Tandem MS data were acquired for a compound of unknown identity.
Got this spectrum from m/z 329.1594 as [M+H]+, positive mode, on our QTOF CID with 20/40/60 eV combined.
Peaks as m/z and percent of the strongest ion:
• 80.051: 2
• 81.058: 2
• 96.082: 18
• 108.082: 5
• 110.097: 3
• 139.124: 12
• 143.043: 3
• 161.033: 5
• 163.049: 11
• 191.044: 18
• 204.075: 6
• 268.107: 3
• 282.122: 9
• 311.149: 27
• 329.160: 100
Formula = C15H19F3N4O
Smiles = Cc1cc(C(F)(F)F)nc(C(=O)N2CC3(C)CNCC3(C)C2)n1
